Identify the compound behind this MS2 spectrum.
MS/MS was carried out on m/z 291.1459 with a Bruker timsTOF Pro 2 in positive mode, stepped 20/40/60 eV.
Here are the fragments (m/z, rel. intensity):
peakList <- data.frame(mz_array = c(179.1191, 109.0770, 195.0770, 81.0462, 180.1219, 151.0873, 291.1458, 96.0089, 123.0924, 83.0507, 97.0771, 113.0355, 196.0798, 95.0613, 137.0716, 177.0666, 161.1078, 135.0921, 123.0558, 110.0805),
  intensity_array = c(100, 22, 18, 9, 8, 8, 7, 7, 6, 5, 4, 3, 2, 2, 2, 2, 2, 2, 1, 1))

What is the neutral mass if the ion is [M+H]+? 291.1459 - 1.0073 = 290.1386 Da.
Q: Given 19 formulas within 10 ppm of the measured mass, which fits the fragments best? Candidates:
C11H19FN4O4 -1.4 ppm, 85%
C14H18N4O3 +2.5 ppm, 96%
C9H19ClN8O +5.5 ppm, 90%
C8H19N8O2P +6.1 ppm, 96%
C11H22N4O3S -9.1 ppm, 86%
Fragment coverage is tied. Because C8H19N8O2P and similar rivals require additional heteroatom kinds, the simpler C14H18N4O3 is chosen (+2.5 ppm; RDBE 8).
Assigned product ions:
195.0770 C9H11N2O3+, loss of C5H8N2
179.1191 C10H15N2O+, loss of C4H4N2O2
151.0873 C8H11N2O+, loss of C6H8N2O2
123.0924 C7H11N2+, loss of C7H8N2O3
109.0770 C6H9N2+, loss of C8H10N2O3
97.0771 C5H9N2+, loss of C9H10N2O3
96.0089 C4H2NO2+, loss of C10H17N3O
83.0507 C5H7O+, loss of C9H12N4O2
81.0462 C4H5N2+, loss of C10H14N2O3
So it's CCn1cc(C2OCCCC2NC(=O)c2ccon2)cn1, which fits C14H18N4O3.
Why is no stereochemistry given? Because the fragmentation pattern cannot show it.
